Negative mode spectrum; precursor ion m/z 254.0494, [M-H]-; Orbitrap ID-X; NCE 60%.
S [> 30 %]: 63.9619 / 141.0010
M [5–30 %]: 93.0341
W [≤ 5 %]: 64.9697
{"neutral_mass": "255.0565", "precursor_ion": "C11H12NO4S-", "fragments": "141.0010 C6H5O2S-; 63.9619 O2S-", "formula": "C11H13NO4S", "rdbe": "6", "class": "Organic acids and derivatives > Carboxylic acids and derivatives", "groups": "carboxylic acid; sulfonamide; benzene ring; pyrrolidine", "smiles": "O=S(=O)(c1ccccc1)N1CCCC1C(=O)O"}
